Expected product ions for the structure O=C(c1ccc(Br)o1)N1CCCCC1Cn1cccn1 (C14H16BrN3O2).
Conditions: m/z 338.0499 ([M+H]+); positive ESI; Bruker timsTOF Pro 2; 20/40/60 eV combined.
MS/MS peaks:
mz,intensity
116.9345,8
144.9294,3
158.9447,2
172.9240,75
270.0128,100
338.0498,4
